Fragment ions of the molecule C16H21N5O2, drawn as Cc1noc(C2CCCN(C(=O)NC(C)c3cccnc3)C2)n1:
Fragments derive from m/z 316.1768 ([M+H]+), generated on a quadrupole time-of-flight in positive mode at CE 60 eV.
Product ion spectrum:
m/z|Relative %|Ion
77.039|14|C6H5+
78.035|24|C5H4N+
79.042|30|C5H5N+
83.025|15|C3H3N2O+
106.053|25|C6H6N2+
106.066|100|C7H8N+
134.048|15|
149.071|43|C8H9N2O+
